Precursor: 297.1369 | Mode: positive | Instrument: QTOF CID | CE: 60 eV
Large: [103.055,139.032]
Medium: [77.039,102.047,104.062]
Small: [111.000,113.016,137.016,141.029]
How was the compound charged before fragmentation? [M+H]+. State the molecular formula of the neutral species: C15H21ClN2O2. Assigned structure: COCC1(C(N)=O)CCCN1Cc1ccc(Cl)cc1C.
